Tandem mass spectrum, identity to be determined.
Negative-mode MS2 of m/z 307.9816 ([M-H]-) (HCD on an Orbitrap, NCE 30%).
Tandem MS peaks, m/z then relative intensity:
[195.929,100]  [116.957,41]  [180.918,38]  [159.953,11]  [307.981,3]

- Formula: C10H12ClNO4S2
- Structural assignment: O=C(O)C1(NS(=O)(=O)c2ccc(Cl)s2)CCCC1
